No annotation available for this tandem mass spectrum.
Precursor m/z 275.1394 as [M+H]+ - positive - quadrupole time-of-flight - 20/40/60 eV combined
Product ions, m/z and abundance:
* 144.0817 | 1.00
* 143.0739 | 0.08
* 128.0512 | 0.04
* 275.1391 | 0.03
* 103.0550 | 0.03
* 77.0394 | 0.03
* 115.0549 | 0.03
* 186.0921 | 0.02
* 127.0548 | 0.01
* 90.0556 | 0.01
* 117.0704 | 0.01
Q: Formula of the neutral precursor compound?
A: C15H18N2O3
Q: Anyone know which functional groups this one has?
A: carboxylic acid; amide; benzene ring; indole
Q: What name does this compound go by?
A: 3-[3-(1-methyl-1H-indol-3-yl)propanamido]propanoic acid
Q: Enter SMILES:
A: Cn1cc(CCC(=O)NCCC(=O)O)c2ccccc21
